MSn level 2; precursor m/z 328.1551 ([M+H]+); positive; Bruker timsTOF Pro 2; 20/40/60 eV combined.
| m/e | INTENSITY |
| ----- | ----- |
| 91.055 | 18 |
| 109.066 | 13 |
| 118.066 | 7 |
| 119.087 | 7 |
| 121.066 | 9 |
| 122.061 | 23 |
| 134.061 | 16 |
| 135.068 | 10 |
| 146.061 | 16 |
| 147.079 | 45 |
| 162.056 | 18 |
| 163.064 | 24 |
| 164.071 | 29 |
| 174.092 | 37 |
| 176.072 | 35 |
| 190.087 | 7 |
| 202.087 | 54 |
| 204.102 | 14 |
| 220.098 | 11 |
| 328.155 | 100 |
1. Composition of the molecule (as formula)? C19H21NO4
2. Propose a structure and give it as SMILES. Cc1ccccc1OCC(O)COc1ccc2c(c1)CCC(=O)N2
